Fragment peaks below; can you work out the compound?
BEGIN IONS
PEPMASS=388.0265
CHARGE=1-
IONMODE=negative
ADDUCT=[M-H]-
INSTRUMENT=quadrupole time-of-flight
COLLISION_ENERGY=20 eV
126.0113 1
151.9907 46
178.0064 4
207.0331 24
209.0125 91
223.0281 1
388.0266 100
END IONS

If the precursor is [M-H]-, then M = 388.0265 + 1.0073 = 389.0338 Da.
Accurate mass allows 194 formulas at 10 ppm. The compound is C18H13Cl2N3O3 (+1.0 ppm, 13 rings plus double bonds).
Peak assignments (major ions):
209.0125 C9H6ClN2O2-, loss of C9H6ClNO
207.0331 C10H8ClN2O-, loss of C8H4ClNO2
178.0064 C9H5ClNO-, loss of C9H7ClN2O2
151.9907 C7H3ClNO-, loss of C11H9ClN2O2
The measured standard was N-[3-chloro-4-(methylcarbamoyl)phenyl]-3-(3-chlorophenyl)-1,2-oxazole-5-carboxamide (C18H13Cl2N3O3), SMILES CNC(=O)c1ccc(NC(=O)c2cc(-c3cccc(Cl)c3)no2)cc1Cl.
